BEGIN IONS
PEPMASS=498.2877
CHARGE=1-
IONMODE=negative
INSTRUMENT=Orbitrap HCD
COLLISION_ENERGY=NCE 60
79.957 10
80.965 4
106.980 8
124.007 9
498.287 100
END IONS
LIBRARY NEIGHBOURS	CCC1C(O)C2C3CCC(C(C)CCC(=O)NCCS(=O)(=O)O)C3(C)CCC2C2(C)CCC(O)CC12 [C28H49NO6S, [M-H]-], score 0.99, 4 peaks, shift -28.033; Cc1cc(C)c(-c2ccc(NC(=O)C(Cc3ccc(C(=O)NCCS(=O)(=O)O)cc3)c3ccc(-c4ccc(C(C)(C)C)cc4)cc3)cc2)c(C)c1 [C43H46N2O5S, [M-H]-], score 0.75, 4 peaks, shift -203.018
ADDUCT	[M-H]-
CANDIDATE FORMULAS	C22H38F5N5O2 (+0.8 ppm), C19H39F6N5O3 (-1.5 ppm), C20H43F2N7OS2 (+2.2 ppm), C26H45NO6S (-3.6 ppm), C25H45F4NS2 (+4.0 ppm); 51 CHNOPSFCl formulas within 5 ppm
FORMULA	C26H45NO6S
RDBE	5
CLASS	Bile acids, alcohols and derivatives
NP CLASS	Terpenoids / Steroids
SMILES	CC(CCC(=O)NCCS(=O)(=O)O)C1CCC2C3C(O)CC4CC(O)CCC4(C)C3CCC12C
MAIN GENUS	Homo
